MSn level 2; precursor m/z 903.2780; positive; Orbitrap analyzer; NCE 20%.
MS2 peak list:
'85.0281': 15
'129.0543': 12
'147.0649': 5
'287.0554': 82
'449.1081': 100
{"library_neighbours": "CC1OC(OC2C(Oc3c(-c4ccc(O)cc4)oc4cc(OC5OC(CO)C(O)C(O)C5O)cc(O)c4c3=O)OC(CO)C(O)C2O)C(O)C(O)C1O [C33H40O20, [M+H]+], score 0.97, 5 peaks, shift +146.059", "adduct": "[M+H]+", "formula": "C39H50O24", "rdbe": "15", "class": "Flavonoid glycosides", "smiles": "O(c1c(-c2ccc(O)cc2)oc2cc(OC3OC(CO)C(O)C(O)C3OC3OC(C)C(O)C(O)C3O)cc(O)c2c1=O)C1OC(COC2OC(C)C(O)C(O)C2O)C(O)C(O)C1O"}
